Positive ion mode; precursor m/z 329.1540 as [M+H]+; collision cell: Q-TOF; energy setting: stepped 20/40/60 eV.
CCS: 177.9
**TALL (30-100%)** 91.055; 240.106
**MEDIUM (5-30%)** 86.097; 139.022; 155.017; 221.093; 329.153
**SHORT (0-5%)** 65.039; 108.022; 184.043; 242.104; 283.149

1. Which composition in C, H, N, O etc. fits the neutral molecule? C15H24N2O4S
2. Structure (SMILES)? Cc1ccc(S(=O)(=O)NC(CC(C)C)C(=O)NCCO)cc1
